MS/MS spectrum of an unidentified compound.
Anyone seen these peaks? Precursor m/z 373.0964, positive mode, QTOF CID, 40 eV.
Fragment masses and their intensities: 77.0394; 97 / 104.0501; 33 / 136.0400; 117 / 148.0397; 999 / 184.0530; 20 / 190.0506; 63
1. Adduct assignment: [M+H]+
2. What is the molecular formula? C19H17ClN2O4
3. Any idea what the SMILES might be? CC1CN(C(=O)CCn2c(=O)oc3ccccc32)c2cc(Cl)ccc2O1
